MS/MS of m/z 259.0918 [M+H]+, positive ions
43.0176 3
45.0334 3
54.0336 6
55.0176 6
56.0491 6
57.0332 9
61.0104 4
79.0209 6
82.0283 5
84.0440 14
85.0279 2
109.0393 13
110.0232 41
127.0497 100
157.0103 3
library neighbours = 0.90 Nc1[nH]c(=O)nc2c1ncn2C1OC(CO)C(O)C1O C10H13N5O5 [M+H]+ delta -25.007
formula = C10H14N2O6
precursor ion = C10H15N2O6+
class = Pyrimidine nucleosides
np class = Carbohydrates > Nucleosides > Pyrimidine nucleos(t)ides
name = 5-Methyluridine
smiles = O=c1[nH]c(=O)n(C2OC(CO)C(O)C2O)cc1C
reported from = Ctenodiscus crispatus
instrument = Orbitrap ID-X
collision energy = 60% (normalized)
